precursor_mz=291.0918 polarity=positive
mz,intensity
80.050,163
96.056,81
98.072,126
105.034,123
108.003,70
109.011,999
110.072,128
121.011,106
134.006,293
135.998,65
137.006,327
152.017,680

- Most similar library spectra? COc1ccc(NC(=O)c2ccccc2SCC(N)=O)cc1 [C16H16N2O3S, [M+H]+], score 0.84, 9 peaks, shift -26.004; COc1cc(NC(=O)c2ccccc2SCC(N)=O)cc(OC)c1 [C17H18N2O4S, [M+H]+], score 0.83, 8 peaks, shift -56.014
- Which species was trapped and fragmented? [M+H]+
- So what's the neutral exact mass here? 290.0837
- Chemical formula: C13H14N4O2S
- Parent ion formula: C13H15N4O2S+
- Label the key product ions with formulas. 152.017 C7H6NOS+; 137.006 C7H5OS+; 134.006 C7H4NS+; 121.011 C7H5S+; 109.011 C6H5S+; 105.034 C7H5O+; 98.072 C4H8N3+; 96.056 C4H6N3+
- Compound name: 2-[(carbamoylmethyl)sulfanyl]-N-(1-methyl-1H-pyrazol-3-yl)benzamide
- Can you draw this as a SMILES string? Cn1ccc(NC(=O)c2ccccc2SCC(N)=O)n1
- Which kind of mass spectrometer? Bruker timsTOF Pro 2
- Energy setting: 60 eV
- CCS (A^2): 162.5
